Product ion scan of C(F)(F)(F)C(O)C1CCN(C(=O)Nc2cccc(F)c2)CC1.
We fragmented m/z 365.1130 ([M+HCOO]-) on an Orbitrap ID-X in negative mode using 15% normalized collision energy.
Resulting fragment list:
112.0764(4%) = C6H10NO-
182.0792(10%)
249.1041(6%) = C13H14FN2O2-
319.1071(100%) = C14H15F4N2O2-
